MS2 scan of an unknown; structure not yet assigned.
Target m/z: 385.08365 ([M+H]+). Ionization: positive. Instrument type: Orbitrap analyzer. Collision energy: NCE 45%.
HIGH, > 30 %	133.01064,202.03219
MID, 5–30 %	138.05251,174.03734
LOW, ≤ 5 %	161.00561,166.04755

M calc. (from [M+H]+): 385.08365 - 1.0073 = 384.0764 Da
Accurate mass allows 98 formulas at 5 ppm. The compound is C17H15F3N2O3S (+2.1 ppm, 10 rings plus double bonds).
Assigned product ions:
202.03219 C11H8NOS+, loss of C6H8F3NO2
138.05251 C5H7F3N+, loss of C12H9NO3S
Possible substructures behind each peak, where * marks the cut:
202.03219 *C(=O)c1sc(C)nc1-c1ccccc1
138.05251 *C1CN(*)CC1C(F)(F)F
With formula C17H15F3N2O3S, the structure that explains the spectrum is Cc1nc(-c2ccccc2)c(C(=O)N2CC(C(=O)O)C(C(F)(F)F)C2)s1.
